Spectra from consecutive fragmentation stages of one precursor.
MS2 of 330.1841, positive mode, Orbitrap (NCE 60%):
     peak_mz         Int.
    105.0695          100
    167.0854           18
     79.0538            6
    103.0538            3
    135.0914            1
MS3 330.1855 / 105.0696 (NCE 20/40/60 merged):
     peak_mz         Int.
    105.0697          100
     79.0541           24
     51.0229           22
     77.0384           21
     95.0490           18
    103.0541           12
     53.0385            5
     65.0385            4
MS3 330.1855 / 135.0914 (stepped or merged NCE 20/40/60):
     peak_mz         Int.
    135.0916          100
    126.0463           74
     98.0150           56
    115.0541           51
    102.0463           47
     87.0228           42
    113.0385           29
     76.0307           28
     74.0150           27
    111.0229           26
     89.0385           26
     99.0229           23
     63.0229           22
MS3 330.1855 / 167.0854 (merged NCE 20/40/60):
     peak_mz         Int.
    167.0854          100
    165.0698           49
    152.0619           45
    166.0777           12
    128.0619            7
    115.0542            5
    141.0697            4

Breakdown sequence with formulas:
C23H24NO+, minus C15H15NO gives C8H9+
C23H24NO+, minus C10H13NO gives C13H11+
Ionized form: [M+H]+. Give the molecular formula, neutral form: C23H23NO. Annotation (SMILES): Cc1ccc(CNC(=O)CC(c2ccccc2)c2ccccc2)cc1.
